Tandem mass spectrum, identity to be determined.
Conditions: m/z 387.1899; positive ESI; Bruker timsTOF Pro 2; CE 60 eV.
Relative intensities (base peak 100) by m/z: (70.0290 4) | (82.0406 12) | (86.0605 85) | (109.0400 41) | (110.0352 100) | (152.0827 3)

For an [M+H]+ ion, the uncharged species has mass 387.1899 - 1.0073 = 386.1826 Da.
Q: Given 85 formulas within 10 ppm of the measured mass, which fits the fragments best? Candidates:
C14H23FN8O4 0.0 ppm, 100%
C15H27N6O4P -1.3 ppm, 100%
C17H22N8O3 +2.9 ppm, 100%
C21H26N2O5 -4.0 ppm, 100%
C17H22F4N6 -4.1 ppm, 100%
Coverage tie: C17H22N8O3 and C21H26N2O5. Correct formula C17H22N8O3, mass error +2.9 ppm, RDBE 11.
Taking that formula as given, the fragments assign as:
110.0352 C4H4N3O+, loss of C13H19N5O2
109.0400 C5H5N2O+, loss of C12H18N6O2
86.0605 C4H8NO+, loss of C13H15N7O2
82.0406 C3H4N3+, loss of C14H19N5O3
70.0290 C3H4NO+, loss of C14H19N7O2
Fragment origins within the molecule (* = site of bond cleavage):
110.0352 *C(=O)Nc1ccn(*)n1
86.0605 *C1COCCN1*
82.0406 *Nc1ccn(*)n1
The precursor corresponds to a C17H22N8O3 species with structure CC(C)n1ccc(NC(=O)N2CCOCC2c2noc(-c3cnn(C)c3)n2)n1.
